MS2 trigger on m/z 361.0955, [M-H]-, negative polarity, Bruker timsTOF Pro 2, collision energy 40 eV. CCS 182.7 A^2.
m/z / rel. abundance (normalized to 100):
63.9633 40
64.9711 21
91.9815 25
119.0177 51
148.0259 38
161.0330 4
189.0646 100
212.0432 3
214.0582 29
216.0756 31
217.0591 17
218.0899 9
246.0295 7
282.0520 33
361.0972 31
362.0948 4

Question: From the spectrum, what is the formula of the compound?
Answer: C14H17F3N4O2S
Question: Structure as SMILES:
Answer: N#CC1(CS(=O)(=O)NCC2CCc3nc(C(F)(F)F)cn3C2)CC1
